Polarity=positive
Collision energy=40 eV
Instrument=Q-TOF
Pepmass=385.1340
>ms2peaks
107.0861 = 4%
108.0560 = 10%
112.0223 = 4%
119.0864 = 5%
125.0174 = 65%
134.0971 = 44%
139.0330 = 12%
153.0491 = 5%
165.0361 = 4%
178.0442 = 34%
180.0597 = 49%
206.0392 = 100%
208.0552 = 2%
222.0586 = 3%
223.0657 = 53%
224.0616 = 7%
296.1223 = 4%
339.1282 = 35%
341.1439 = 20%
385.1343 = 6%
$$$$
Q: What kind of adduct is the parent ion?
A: [M+H]+
Q: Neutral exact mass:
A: 384.1256
Q: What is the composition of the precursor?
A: C19H21N4O3S+
Q: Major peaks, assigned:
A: 341.1439 C18H21N4OS+, 339.1282 C18H19N4OS+, 223.0657 C9H11N4OS+, 206.0392 C9H8N3OS+, 180.0597 C8H10N3S+, 178.0442 C8H8N3S+, 134.0971 C9H12N+, 125.0174 C5H5N2S+
Q: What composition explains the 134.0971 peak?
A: C9H12N+
Q: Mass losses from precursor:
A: CO2 (carbon dioxide) to 341.1439, CH2O2 (formic acid (or H2O + CO)) to 339.1282
Q: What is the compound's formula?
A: C19H20N4O3S
Q: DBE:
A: 12
Q: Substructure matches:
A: carboxylic acid, amide, benzene ring, pyrazole, thiazole
Q: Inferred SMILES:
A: c1(-c2cnn(C)c2)nc(C)c(C(=O)NC(C(=O)O)c2cc(C)cc(C)c2)s1
